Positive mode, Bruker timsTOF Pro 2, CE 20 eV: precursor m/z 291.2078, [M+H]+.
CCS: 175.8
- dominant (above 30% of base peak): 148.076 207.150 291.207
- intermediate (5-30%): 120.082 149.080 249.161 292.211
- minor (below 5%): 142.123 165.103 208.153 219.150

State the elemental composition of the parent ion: C17H27N2O2+. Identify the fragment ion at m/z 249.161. C14H21N2O2+. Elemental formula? C17H26N2O2. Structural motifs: amide; tertiary amine; benzene ring. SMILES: C(c1ccc(C(=O)NC)cc1)N(C(C)C)C1CCOCC1.
